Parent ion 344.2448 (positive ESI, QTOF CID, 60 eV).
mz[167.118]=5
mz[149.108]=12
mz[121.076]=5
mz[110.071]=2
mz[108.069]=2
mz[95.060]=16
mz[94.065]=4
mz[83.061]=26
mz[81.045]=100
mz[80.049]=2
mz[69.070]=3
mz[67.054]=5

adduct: [M+H]+
neutral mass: 343.2372
formula: C19H29N5O
precursor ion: C19H30N5O+
fragments: 149.108 C9H13N2+; 95.060 C5H7N2+; 83.061 C4H7N2+; 81.045 C4H5N2+; 67.054 C5H7+
smiles: Cn1cc(C2OCCCC2CNCc2ccnn2C2CCCC2)cn1
